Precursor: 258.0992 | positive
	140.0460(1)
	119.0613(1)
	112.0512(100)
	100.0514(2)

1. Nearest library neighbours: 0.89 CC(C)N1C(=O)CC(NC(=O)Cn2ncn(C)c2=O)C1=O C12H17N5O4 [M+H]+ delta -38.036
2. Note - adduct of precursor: [M+H]+
3. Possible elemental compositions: C12H11N5O2 (+2.5 ppm), C11H16ClN3O2 (-4.6 ppm), C8H19NO6S (-5.4 ppm), C7H12ClN9 (+5.9 ppm), C11H15NO6 (+7.7 ppm); 18 CHNOPSFCl formulas within 10 ppm
4. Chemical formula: C12H11N5O2
5. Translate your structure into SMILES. Cn1cnn(Cc2nc(-c3ccccc3)no2)c1=O
6. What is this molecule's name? 4-methyl-1-[(3-phenyl-1,2,4-oxadiazol-5-yl)methyl]-4,5-dihydro-1H-1,2,4-triazol-5-one
7. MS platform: Bruker timsTOF Pro 2
8. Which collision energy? stepped 20/40/60 eV
9. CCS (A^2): 154.9
